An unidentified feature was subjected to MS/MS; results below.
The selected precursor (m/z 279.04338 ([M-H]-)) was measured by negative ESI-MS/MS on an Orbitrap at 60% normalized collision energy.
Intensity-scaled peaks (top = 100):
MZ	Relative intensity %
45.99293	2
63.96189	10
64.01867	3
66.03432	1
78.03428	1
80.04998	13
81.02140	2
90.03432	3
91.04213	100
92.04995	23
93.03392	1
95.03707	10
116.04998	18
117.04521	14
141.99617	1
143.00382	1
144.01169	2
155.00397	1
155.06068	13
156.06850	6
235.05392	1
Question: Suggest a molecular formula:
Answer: C12H12N2O4S
Question: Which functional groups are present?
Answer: carboxylic acid; aniline nitrogen; sulfonamide; benzene ring
Question: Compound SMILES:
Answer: Cn1cc(S(=O)(=O)Nc2ccccc2)cc1C(=O)O
